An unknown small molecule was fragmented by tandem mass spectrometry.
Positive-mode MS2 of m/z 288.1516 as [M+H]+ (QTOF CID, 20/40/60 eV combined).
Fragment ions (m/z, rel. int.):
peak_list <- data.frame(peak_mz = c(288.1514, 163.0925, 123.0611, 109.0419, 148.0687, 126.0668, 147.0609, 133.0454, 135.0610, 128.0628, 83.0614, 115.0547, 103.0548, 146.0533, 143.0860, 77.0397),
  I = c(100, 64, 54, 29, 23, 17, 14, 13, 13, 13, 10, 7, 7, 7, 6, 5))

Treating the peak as [M+H]+ leaves a neutral of 288.1516 - 1.0073 = 287.1443 Da.
With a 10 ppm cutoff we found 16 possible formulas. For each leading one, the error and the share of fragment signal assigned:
C14H23FNO2P -2.5 ppm, 76%
C16H18FN3O +3.2 ppm, 86%
C9H15F2N9 +8.6 ppm, 78%
Selected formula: C16H18FN3O (error +3.2 ppm, RDBE 9).
Subformula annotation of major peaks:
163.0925 C11H12F+, loss of C5H7N3O
148.0687 C10H9F+, loss of C6H10N3O
147.0609 C10H8F+, loss of C6H11N3O
133.0454 C9H6F+, loss of C7H13N3O
126.0668 C5H8N3O+, loss of C11H11F
123.0611 C8H8F+, loss of C8H11N3O
109.0419 C5H5N2O+, loss of C11H14FN
These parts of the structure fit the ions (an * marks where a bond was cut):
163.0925 *C(c1ccc(F)c(C)c1)C1CC1
148.0687 *c1cc(C(*)C2CC2)ccc1F
147.0609 *c1cc(C(*)C2CC2)ccc1F
126.0668 *NC(=O)c1cn[nH]c1C
Formula C16H18FN3O - structure Cc1cc(C(NC(=O)c2cn[nH]c2C)C2CC2)ccc1F.
